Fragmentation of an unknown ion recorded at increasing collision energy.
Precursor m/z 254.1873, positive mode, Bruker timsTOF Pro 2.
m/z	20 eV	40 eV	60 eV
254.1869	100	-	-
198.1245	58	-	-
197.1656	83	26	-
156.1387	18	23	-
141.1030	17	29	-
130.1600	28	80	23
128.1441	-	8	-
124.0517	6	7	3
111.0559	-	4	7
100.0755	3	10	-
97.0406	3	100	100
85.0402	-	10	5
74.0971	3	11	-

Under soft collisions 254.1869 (C13H24N3O2+) leads; under hard collisions 97.0406 (C4H5N2O+) leads.
Adduct	[M+H]+
Formula	C13H23N3O2
Smiles	CCCCN(CCCC)C(=O)Cc1nonc1C
